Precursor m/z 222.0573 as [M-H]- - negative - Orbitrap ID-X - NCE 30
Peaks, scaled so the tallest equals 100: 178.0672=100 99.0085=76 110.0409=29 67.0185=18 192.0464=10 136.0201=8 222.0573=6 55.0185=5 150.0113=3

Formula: C11H10FNO3
Groups: carboxylic acid, lactam, benzene ring, aryl fluoride
Smiles: O=C(O)C1CC(=O)N(c2ccc(F)cc2)C1
